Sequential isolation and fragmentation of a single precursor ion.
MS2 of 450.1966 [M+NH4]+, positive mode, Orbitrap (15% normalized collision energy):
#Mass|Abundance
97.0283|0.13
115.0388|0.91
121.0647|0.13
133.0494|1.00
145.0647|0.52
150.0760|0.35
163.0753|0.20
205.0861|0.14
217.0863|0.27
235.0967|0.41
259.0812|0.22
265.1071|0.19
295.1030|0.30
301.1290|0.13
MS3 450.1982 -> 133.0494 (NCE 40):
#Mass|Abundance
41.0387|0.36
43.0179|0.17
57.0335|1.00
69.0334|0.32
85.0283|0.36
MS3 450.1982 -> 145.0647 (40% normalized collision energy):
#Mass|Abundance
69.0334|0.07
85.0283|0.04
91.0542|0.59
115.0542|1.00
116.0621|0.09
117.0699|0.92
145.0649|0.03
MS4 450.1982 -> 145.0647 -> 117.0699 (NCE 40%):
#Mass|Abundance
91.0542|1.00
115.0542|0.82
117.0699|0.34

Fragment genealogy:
C19H32NO11+ -(C14H23NO7)-> C5H9O4+
C19H32NO11+ -(C9H23NO10)-> C10H9O+ -(CO)-> C9H9+
Formula: C19H28O11
Np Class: Shikimates and Phenylpropanoids; Phenylethanoids (C6-C2); Phenylethanoids
Smiles: OCC1OC(OCCc2ccc(O)cc2)C(OC2OCC(O)(CO)C2O)C(O)C1O
Name: Darendoside A
